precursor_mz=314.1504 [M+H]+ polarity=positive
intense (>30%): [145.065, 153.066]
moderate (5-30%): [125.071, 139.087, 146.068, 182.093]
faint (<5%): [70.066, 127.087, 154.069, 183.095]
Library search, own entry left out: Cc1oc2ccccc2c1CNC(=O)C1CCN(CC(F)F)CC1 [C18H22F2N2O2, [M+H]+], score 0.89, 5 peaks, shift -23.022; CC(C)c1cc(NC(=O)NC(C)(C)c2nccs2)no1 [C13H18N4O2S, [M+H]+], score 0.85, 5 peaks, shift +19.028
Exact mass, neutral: 313.1426
Possible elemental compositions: C17H19N3O3 (+1.5 ppm), C12H19F4N3O2 (+5.7 ppm), C9H24ClN7OS (-6.5 ppm), C11H24ClN3O5 (+8.5 ppm); 34 CHNOPSFCl formulas within 10 ppm
Neutral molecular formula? C17H19N3O3
Chemical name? 3-cyclopropyl-N-[(3-methyl-1-benzofuran-2-yl)methyl]-4-oxoimidazolidine-1-carboxamide
What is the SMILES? Cc1c(CNC(=O)N2CC(=O)N(C3CC3)C2)oc2ccccc12
Instrument: Bruker timsTOF Pro 2
CE: 20 eV
CCS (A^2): 244.6
